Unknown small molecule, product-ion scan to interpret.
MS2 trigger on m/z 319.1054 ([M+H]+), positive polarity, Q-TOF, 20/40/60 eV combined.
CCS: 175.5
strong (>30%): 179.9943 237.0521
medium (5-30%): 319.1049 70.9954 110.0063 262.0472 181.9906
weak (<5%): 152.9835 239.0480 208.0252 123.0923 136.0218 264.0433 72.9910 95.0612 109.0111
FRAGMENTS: 237.0521 C11H13N2S2+; 179.9943 C8H6NS2+
FORMULA: C15H18N4S2
RDBE: 9
GROUPS: secondary amine, thiophene, pyrazole, thiazole
SMILES: Cc1cnn(CC(C)NCc2csc(-c3cccs3)n2)c1
NAME: [1-(4-methyl-1H-pyrazol-1-yl)propan-2-yl]({[2-(thiophen-2-yl)-1,3-thiazol-4-yl]methyl})amine
